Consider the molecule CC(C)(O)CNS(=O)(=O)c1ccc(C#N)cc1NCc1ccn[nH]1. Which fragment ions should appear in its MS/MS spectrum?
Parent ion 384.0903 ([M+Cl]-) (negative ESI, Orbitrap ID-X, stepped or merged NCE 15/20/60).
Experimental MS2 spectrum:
strong (>30%): 348.1133 [C15H18N5O3S-] 196.0181 [C7H6N3O2S-]
medium (5-30%): 117.0454 [C7H5N2-] 181.0073 [C7H5N2O2S-] 268.0757 [C11H14N3O3S-] 132.0563 146.0719 131.0485
